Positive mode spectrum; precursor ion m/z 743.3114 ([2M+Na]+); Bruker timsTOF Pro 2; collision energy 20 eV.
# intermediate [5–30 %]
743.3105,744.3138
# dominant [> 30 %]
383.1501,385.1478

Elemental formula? C20H25ClN2O2
